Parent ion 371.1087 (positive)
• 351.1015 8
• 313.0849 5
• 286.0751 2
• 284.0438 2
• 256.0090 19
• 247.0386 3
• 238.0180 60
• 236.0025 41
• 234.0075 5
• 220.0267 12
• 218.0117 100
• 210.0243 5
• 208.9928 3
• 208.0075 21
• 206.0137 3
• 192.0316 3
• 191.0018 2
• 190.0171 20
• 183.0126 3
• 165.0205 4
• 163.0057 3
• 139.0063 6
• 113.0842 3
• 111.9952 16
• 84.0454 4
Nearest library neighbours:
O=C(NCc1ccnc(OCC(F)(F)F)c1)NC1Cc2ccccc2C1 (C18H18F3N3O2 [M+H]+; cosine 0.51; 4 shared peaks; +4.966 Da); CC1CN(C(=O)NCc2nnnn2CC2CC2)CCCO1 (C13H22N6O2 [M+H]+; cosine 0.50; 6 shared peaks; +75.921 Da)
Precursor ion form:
[M+H]+
Assigned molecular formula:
C16H17ClF2N4O2
Annotate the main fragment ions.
351.1015 C16H17ClFN4O2+, 256.0090 C10H5ClF2N3O+, 238.0180 C10H6ClFN3O+, 236.0025 C10H4ClFN3O+, 220.0267 C10H7ClN3O+, 218.0117 C10H5ClN3O+, 208.0075 C9H4ClFN3+, 190.0171 C9H5ClN3+
Which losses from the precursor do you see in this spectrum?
FH (hydrogen fluoride) to 351.1015
Translate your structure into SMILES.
CCC1CN(C(=O)c2cnn(-c3ncccc3Cl)c2C(F)F)CC1O
Common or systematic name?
1-[1-(3-chloropyridin-2-yl)-5-(difluoromethyl)-1H-pyrazole-4-carbonyl]-4-ethylpyrrolidin-3-ol
Instrument:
Bruker timsTOF Pro 2
Collision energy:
40 eV
Collision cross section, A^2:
179.3
